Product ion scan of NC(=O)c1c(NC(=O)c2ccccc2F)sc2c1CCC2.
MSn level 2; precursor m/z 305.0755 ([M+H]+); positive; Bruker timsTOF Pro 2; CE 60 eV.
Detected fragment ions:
s (>30%): m/z 95.029 / 123.025
m (5-30%): m/z 75.024
w (<5%): m/z 74.014 / 74.018
Collision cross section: 163.3
